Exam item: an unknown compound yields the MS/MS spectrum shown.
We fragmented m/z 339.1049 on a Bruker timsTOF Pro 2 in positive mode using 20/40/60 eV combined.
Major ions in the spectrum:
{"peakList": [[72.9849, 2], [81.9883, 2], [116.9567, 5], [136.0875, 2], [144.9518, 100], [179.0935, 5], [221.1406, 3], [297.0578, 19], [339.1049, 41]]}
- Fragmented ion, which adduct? [M+H]+
- Computed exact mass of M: 338.0968
- Precursor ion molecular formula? C15H20ClN4OS+
- Assign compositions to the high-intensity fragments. 297.0578 C12H14ClN4OS+; 179.0935 C8H11N4O+; 144.9518 C5H2ClOS+
- What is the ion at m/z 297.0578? C12H14ClN4OS+
- Which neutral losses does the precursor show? C3H6 (propene) to 297.0578
- Chemical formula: C15H19ClN4OS
- Total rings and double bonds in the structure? 8
- Can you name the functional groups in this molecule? amide, piperidine, thiophene, aryl chloride
- Name: 1-(3-chlorothiophene-2-carbonyl)-4-[4-(propan-2-yl)-4H-1,2,4-triazol-3-yl]piperidine
- Enter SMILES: CC(C)n1cnnc1C1CCN(C(=O)c2sccc2Cl)CC1
